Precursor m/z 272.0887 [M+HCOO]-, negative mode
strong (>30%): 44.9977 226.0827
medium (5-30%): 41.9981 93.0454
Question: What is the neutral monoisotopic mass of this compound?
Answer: 227.0906
Question: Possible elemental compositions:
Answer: C7H15F2N3OS (+0.5 ppm), C9H13N3O4 (-0.5 ppm), C9H19ClFNS (-2.6 ppm)
Question: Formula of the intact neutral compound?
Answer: C9H13N3O4
Question: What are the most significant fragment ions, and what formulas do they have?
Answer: 226.0827 C9H12N3O4-, 93.0454 C5H5N2-, 41.9981 CNO-
Question: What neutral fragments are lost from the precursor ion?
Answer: CH2O2 (formic acid from the adduct) to 226.0827
Question: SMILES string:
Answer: OCC1OC(n2ccc(N)nc2=O)CC1O
Question: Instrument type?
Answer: Orbitrap ID-X
Question: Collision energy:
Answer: NCE 20
